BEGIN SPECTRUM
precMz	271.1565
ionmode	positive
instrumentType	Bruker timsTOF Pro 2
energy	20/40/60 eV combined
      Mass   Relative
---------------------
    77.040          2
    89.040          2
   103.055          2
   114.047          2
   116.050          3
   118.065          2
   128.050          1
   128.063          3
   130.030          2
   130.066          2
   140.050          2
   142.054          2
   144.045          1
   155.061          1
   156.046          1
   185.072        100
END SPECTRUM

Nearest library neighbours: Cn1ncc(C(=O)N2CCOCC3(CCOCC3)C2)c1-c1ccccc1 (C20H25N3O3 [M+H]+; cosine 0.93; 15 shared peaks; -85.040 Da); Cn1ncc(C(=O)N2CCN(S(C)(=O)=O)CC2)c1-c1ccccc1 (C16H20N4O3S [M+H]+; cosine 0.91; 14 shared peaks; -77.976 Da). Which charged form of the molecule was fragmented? [M+H]+. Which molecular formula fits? C15H18N4O. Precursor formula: C15H19N4O+. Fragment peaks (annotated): 185.072 C11H9N2O+. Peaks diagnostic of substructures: 77.040 = phenyl. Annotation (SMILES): Cn1ncc(C(=O)N2CCNCC2)c1-c1ccccc1.
